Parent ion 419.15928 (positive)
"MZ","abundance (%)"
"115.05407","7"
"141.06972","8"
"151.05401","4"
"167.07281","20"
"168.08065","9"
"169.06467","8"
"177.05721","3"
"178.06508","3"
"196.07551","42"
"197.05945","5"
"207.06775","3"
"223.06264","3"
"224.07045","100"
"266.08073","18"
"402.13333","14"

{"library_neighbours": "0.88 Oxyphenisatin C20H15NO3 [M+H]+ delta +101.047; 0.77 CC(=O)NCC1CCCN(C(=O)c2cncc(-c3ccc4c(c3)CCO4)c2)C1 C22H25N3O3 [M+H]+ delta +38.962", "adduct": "[M+NH4]+", "formula": "C24H19NO5", "fragments": "402.13333 C24H20NO5+, 266.08073 C16H12NO3+, 224.07045 C14H10NO2+, 223.06264 C14H9NO2+, 196.07551 C13H10NO+", "neutral_losses": "H3N (ammonia from the adduct) to 402.13333", "class": "Phenol esters", "smiles": "CC(=O)Oc1ccc(C2(c3ccc(OC(C)=O)cc3)C(=O)Nc3ccccc32)cc1", "name": "Oxyphenisatin acetate", "instrument": "Orbitrap ID-X, MSn scans merged into one pseudo-MS2", "collision_energy": "NCE 15/20/40/60 merged"}
